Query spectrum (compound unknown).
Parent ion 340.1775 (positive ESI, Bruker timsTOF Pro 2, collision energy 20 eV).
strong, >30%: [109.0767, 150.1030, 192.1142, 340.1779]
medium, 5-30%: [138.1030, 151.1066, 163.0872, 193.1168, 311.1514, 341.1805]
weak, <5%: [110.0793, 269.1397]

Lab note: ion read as [M+H]+, so M = 340.1775 - 1.0073 = 339.1702 Da.
Accurate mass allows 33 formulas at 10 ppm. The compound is C18H21N5O2 (+2.1 ppm, 11 rings plus double bonds).
Proposed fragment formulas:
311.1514 C17H19N4O2+, loss of CH3N
269.1397 C15H17N4O+, loss of C3H5NO
192.1142 C10H14N3O+, loss of C8H8N2O
163.0872 C9H11N2O+, loss of C9H11N3O
150.1030 C8H12N3+, loss of C10H10N2O2
138.1030 C7H12N3+, loss of C11H10N2O2
109.0767 C6H9N2+, loss of C12H13N3O2
Answer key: rac-5-[(3R,4S)-4-(1,5-dimethyl-1H-pyrazol-4-yl)pyrrolidin-3-yl]-3-(2-methoxyphenyl)-1,2,4-oxadiazole (C18H21N5O2); SMILES N1CC(c2nc(-c3ccccc3OC)no2)C(c2cnn(C)c2C)C1
